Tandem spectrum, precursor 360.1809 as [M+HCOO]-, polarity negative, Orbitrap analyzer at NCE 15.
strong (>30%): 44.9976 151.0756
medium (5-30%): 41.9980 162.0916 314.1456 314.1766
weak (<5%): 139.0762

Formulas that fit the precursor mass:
C9H23F2N7O3 (-1.1 ppm), C19H25NO3 (-2.4 ppm), C12H22FN7O2 (+2.5 ppm), C11H27ClFN5O2 (-3.3 ppm), C12H25N7OS (-4.5 ppm); 10 CHNOPSFCl formulas within 5 ppm
Best-fit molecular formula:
C19H25NO3
Determine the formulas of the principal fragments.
314.1766 C19H24NO3-, 162.0916 C10H12NO-, 151.0756 C9H11O2-, 41.9980 CNO-
Neutral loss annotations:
CH2O2 (formic acid from the adduct) to 314.1766
What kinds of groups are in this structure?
amide; alcohol; benzene ring; furan
Please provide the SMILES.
CCC(C(=O)NCCC(O)c1cc(C)oc1C)c1ccccc1
